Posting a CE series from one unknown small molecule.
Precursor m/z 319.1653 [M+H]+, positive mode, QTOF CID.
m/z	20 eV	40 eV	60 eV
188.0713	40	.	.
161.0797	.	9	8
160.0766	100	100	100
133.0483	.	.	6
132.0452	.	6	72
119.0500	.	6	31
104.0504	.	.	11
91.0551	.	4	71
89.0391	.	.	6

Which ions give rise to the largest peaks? 188.0713 C11H10NO2+; 160.0766 C10H10NO+; 132.0452 C8H6NO+; 119.0500 C8H7O+; 104.0504 C7H6N+; 91.0551 C7H7+
Elemental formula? C17H22N2O4
Annotated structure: C(CC(C)C)(NC(=O)C(C)N1Cc2ccccc2C1=O)C(=O)O
